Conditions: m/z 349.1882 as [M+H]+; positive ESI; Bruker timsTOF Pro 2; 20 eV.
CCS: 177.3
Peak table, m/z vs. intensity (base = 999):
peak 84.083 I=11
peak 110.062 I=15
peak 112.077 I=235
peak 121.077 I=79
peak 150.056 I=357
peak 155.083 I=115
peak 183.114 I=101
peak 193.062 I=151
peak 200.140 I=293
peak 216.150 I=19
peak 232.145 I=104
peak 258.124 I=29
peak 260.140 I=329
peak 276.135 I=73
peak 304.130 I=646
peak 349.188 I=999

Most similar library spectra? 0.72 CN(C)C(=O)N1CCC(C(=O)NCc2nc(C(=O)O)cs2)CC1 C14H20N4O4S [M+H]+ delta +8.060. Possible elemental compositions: C17H24N4O4 (+3.4 ppm), C15H21FN8O (-3.8 ppm), C14H25F5N2O2 (-7.7 ppm), C10H21FN10O3 (+7.8 ppm), C17H27ClF2N2O (+8.4 ppm); 39 CHNOPSFCl formulas within 10 ppm. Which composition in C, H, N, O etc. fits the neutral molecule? C17H24N4O4. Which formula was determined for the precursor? C17H25N4O4+. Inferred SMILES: CN(C)C(=O)N1CCC(C(=O)NC(Cc2ccncc2)C(=O)O)CC1.
